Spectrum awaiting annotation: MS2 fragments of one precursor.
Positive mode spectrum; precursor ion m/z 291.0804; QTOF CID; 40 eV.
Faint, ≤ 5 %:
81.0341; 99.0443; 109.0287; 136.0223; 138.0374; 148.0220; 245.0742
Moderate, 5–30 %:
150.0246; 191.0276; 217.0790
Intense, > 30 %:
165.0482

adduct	[M+H]+
formula	C14H14N2O3S
smiles	Cn1c(=NC(=O)CC2COC(=O)C2)sc2ccccc21
